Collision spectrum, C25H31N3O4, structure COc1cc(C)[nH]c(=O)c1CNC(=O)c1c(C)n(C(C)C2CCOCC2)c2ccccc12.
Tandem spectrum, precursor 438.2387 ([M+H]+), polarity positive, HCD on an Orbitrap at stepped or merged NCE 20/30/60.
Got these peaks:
No.,Mass,I
1,55.0540,33
2,67.0540,32
3,69.0696,90
4,71.0489,37
5,83.0852,25
6,94.0649,118
7,95.0853,145
8,113.0959,84
9,122.0598,84
10,140.0705,68
11,152.0705,999
12,158.0599,555
13,270.1493,484
14,438.2381,39
